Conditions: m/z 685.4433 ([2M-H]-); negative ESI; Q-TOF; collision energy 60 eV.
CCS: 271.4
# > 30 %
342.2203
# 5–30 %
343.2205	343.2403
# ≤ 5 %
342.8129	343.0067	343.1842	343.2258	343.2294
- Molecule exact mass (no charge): 343.2260
- Give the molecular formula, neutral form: C20H29N3O2
- Parent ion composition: C40H57N6O4-
- Assigned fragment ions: 342.2203 C20H28N3O2-
